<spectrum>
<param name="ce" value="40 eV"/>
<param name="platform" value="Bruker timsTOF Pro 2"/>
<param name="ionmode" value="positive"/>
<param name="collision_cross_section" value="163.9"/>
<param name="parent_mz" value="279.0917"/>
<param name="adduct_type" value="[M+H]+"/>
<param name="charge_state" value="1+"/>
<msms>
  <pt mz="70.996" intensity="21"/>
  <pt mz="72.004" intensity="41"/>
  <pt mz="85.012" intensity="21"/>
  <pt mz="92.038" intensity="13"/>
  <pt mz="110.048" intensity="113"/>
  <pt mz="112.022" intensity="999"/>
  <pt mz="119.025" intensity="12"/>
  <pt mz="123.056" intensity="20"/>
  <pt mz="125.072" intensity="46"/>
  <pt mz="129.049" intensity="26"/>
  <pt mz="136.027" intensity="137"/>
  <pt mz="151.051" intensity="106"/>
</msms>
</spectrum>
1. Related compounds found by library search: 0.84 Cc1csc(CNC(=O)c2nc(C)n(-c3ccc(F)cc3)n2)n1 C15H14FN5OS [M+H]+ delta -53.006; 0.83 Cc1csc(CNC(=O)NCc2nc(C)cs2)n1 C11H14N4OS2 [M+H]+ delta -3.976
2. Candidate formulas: C12H14N4O2S (+2.4 ppm), C10H19N2O3PS (-3.5 ppm), C6H16F2N4O4S (-5.8 ppm); 35 CHNOPSFCl formulas within 10 ppm
3. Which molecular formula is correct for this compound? C12H14N4O2S
4. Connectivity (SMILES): COc1ncccc1NC(=O)NCc1nc(C)cs1
